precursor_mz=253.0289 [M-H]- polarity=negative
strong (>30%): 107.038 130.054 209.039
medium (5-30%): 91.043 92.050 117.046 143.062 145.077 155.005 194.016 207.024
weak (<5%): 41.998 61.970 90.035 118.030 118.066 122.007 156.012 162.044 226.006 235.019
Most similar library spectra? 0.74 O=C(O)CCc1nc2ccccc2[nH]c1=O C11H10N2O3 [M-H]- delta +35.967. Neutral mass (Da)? 254.0361. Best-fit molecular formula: C10H10N2O4S. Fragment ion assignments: 209.039 C9H9N2O2S-; 207.024 C9H7N2O2S-; 194.016 C8H6N2O2S-; 155.005 C6H5NO2S-; 145.077 C9H9N2-; 130.054 C8H6N2-; 92.050 C6H6N-; 91.043 C6H5N-. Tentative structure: O=C(O)CCC1=NS(=O)(=O)c2ccccc2N1. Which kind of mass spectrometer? Orbitrap ID-X. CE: 60% (normalized).
